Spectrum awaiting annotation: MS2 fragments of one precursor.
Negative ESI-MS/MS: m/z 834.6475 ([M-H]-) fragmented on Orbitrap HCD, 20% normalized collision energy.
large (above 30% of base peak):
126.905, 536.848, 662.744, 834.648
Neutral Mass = 835.6551
Precursor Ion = C20H7I4O5-
Formula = C20H8I4O5
Class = Organoheterocyclic compounds > Benzopyrans > 1-benzopyrans
Smiles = Oc1c(I)cc2c(c1I)Oc1c(cc(I)c(O)c1I)C21OC(=O)c2ccccc21
Name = Erythrosin B
